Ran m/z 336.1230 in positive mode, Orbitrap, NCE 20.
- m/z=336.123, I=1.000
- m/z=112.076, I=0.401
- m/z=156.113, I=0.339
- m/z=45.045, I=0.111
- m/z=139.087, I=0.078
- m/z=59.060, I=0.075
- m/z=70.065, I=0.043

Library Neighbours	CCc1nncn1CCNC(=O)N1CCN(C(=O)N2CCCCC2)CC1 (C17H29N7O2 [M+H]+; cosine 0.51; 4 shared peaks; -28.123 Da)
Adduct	[M]+
Formula	C20H18NO4+
Class	Alkaloids and derivatives > Protoberberine alkaloids and derivatives
Np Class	Alkaloids / Tyrosine alkaloids / Protoberberine alkaloids
Smiles	O1COc2ccc3cc4[n+](cc3c21)CCc1cc(OC)c(OC)cc1-4
Name	Epiberberine
Main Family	Ranunculaceae
